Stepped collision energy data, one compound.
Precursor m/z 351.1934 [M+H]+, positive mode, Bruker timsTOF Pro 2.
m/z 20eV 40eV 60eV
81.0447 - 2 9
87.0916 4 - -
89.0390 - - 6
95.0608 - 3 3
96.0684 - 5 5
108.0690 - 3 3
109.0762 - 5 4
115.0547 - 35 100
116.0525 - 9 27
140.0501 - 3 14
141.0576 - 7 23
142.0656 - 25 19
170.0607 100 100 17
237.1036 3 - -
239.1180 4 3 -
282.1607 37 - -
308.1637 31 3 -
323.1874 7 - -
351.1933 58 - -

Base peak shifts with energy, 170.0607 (C11H8NO+) first, then 115.0547 (C9H7+) at the top of the ramp.
fragments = 308.1637 C18H20N4O+; 282.1607 C17H20N3O+; 170.0607 C11H8NO+; 142.0656 C10H8N+; 141.0576 C10H7N+; 140.0501 C10H6N+; 115.0547 C9H7+
formula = C19H22N6O
smiles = n1(C2CN(C(=O)c3ccc(C4(C#N)CC4)cc3)CC2N(C)C)ccnn1
